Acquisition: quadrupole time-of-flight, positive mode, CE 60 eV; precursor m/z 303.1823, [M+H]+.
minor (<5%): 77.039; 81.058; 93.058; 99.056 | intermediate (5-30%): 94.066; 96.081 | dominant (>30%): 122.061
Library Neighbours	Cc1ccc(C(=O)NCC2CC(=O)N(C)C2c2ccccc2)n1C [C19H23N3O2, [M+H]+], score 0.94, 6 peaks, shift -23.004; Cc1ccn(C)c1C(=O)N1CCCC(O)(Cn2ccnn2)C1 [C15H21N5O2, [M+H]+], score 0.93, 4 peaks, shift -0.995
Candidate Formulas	C16H22N4O2 (+2.5 ppm), C16H30OS2 (+4.0 ppm), C13H26N4O2S (-8.7 ppm); 16 CHNOPSFCl formulas within 10 ppm
Formula	C16H22N4O2
Fragments	122.061 C7H8NO+, 96.081 C6H10N+, 94.066 C6H8N+, 81.058 C5H7N+, 77.039 C6H5+
Name	1,5-dimethyl-N-[(1S,3R)-3-[(5-methyl-1,3,4-oxadiazol-2-yl)methyl]cyclopentyl]-1H-pyrrole-2-carboxamide
Smiles	Cc1nnc(CC2CCC(NC(=O)c3ccc(C)n3C)C2)o1
